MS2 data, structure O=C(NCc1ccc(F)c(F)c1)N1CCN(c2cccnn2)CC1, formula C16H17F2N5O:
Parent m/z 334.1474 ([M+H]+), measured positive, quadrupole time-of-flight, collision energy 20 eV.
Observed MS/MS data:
165.1138 <100>, 334.1476 <42>, 191.0932 <18>, 122.0715 <7>, 148.0873 <3>
CCS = 164.7
